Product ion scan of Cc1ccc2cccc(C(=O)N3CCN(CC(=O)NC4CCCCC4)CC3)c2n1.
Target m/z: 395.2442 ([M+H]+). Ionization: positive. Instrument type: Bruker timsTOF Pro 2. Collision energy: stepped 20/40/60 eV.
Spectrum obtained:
strong	170.061	395.246
medium	115.055	142.066
weak	213.103	268.145
Ion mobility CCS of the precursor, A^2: 196.5
